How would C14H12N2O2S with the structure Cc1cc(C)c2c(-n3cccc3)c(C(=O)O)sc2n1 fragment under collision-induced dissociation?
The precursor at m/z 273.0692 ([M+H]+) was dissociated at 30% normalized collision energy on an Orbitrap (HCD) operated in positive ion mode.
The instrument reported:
273.070  47
229.080  999
227.064  25
214.056  52
202.069  24
196.099  68
195.092  43
187.045  29
